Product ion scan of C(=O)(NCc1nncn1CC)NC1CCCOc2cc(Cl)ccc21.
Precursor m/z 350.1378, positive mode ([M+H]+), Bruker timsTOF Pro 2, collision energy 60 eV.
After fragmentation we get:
70.0401 41 C2H4N3+
77.0384 8 C6H5+
82.0400 43 C3H4N3+
91.0545 7 C7H7+
98.0718 84 C4H8N3+
99.0672 8 C3H7N4+
110.0717 78 C5H8N3+
115.0546 20 C9H7+
117.0703 34 C9H9+
125.0157 100 C7H6Cl+
127.0548 11 C10H7+
127.0979 13 C5H11N4+
128.0608 8 C10H8+
131.0496 54 C9H7O+
141.0104 36 C7H6ClO+
145.0649 49 C10H9O+
146.0728 84
153.0776 12 C6H9N4O+
